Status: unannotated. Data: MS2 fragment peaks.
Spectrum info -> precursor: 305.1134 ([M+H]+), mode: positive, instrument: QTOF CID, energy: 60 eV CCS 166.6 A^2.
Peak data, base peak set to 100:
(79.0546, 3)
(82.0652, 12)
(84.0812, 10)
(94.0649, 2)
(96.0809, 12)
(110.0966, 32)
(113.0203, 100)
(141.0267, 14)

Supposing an [M+H]+ ion, M works out to 305.1134 - 1.0073 = 304.1061 Da.
Formula: C13H18F2N2O2S, +1.4 ppm, RDBE 5 (one of 50 candidates at 10 ppm).
Formulas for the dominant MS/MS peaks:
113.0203 C6H3F2+, loss of C7H16N2O2S
110.0966 C7H12N+, loss of C6H7F2NO2S
96.0809 C6H10N+, loss of C7H9F2NO2S
84.0812 C5H10N+, loss of C8H9F2NO2S; tetrahydropyridinium (piperidine type)
82.0652 C5H8N+, loss of C8H11F2NO2S
Identified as 1-[1-(3,4-difluorobenzenesulfonyl)piperidin-2-yl]ethan-1-amine (C13H18F2N2O2S); SMILES: CC(N)C1CCCCN1S(=O)(=O)c1ccc(F)c(F)c1
